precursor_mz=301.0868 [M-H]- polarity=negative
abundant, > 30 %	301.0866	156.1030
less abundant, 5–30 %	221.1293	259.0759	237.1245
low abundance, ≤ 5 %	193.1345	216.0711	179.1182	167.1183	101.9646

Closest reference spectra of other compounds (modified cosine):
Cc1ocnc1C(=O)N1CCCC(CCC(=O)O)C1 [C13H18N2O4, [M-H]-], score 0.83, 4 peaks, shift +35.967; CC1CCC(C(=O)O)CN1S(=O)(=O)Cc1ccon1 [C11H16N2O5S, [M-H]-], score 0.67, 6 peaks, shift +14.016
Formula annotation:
C12H18N2O5S
Structural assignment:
O=S(=O)(Cc1ccon1)N1CCCCC1CCC(=O)O
Q: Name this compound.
3-{1-[(1,2-oxazol-3-yl)methanesulfonyl]piperidin-2-yl}propanoic acid
Which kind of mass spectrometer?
Bruker timsTOF Pro 2
CE:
20 eV
CCS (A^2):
177.1
